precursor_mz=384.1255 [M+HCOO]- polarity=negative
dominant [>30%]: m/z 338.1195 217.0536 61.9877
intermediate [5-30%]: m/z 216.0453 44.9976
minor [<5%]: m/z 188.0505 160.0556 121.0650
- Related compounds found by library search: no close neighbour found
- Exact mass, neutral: 339.1271
- Formulas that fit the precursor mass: C20H18FNO3 (+0.7 ppm), C10H16F3N7O3 (+1.8 ppm), C15H21F4NOS (-2.1 ppm), C15H22ClN5S (-3.4 ppm), C15H27ClFNS2 (+4.6 ppm); 29 CHNOPSFCl formulas within 5 ppm
- Chemical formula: C20H18FNO3
- What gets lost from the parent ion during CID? CH2O2 (formic acid from the adduct) to 338.1195
- Which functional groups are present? amide; benzene ring; furan; aryl fluoride
- Propose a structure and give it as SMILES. Cc1ccc(OCc2ccc(C(=O)Nc3ccc(F)cc3)o2)cc1C
- Instrument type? Orbitrap ID-X
- Energy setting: merged NCE 15/20/60
